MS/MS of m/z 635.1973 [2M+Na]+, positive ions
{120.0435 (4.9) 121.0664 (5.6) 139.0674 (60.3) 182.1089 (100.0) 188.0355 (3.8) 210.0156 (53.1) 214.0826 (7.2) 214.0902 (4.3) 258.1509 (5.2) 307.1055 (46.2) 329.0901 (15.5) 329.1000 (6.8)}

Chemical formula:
C15H18N2O3S
Best-matching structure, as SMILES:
C#CCCCC(=O)Nc1ccc(C(=O)N=S(C)(C)=O)cc1
Instrument:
Bruker timsTOF Pro 2
Which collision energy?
60 eV
CCS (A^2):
252.9
